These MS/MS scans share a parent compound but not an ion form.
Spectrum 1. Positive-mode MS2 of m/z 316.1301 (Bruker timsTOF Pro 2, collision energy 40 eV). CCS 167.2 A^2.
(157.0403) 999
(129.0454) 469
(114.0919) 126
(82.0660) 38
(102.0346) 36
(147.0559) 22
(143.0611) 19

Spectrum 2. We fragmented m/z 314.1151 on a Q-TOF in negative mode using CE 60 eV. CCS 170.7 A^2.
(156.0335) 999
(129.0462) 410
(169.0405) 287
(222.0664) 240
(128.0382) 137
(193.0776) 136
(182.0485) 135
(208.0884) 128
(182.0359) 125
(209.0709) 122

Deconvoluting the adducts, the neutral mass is 315.1228 from 316.1301 as [M+H]+, 315.1224 from 314.1151 as [M-H]-.
FORMULA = C16H17N3O4
FRAGMENTS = from the [M-H]- precursor, 182.0485 C11H6N2O-, 169.0405 C10H5N2O-, 156.0335 C9H4N2O-, 129.0462 C8H5N2-, 128.0382 C8H4N2-
SMILES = COCC1(C(=O)O)CCCN1C(=O)c1cccc2nccnc12
